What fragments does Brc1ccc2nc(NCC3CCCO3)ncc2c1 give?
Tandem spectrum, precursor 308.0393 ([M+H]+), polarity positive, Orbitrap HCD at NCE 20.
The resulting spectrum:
308.0392;100 "C13H15BrN3O+", 223.9818;17 "C8H7BrN3+", 85.0646;2 "C5H9O+"
